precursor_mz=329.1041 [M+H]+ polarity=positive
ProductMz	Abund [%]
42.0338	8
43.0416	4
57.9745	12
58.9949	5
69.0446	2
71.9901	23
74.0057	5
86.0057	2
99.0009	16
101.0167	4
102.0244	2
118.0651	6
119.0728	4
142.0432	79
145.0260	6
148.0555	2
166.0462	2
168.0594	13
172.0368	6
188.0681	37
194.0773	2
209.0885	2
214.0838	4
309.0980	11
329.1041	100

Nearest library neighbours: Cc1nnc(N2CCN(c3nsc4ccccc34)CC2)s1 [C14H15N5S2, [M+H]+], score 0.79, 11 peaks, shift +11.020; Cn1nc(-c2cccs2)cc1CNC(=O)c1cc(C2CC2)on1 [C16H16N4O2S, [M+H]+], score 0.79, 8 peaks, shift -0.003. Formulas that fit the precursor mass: C14H15F3N4S (-0.4 ppm), C12H18F2O8 (-0.5 ppm), C11H13F5N4O2 (+2.9 ppm), C15H20O6S (-3.8 ppm), C16H16ClF3N2 (+4.3 ppm); 36 CHNOPSFCl formulas within 5 ppm. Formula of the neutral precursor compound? C14H15F3N4S. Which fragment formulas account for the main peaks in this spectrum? 309.0980 C14H15F2N4S+, 188.0681 C9H9F3N+, 168.0594 C7H10N3S+, 145.0260 C7H4F3+, 142.0432 C5H8N3S+, 118.0651 C8H8N+, 99.0009 C3H3N2S+, 42.0338 C2H4N+. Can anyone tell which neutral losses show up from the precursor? FH (hydrogen fluoride) to 309.0980. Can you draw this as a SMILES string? Cc1nnc(N2CCN(c3cccc(C(F)(F)F)c3)CC2)s1. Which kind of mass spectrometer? Orbitrap ID-X, MSn scans merged into one pseudo-MS2. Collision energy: stepped or merged NCE 20/40/45/60.
